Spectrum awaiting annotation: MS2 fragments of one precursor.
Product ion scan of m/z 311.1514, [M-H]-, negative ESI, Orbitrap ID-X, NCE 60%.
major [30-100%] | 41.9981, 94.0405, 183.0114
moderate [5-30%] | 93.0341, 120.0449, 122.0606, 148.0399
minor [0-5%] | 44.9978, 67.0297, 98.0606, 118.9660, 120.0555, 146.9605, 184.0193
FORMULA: C17H20N4O2
SMILES: O=C(NCc1cccc(O)c1)C1CCN(c2cnccn2)CC1
